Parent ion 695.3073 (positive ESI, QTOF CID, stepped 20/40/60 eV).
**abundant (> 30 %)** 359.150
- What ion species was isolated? [2M+Na]+
- So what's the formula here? C19H20N4O2
